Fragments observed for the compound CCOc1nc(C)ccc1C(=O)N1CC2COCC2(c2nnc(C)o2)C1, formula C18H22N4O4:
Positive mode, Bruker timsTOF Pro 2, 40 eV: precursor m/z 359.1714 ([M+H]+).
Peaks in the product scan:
big peaks [>30%]	136.040 [C7H6NO2+]
mid-size peaks [5-30%]	108.045 [C6H6NO+]	164.071 [C9H10NO2+]
small peaks [<5%]	80.050 [C5H6N+]	196.109 [C9H14N3O2+]	224.140
CCS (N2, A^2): 185.8
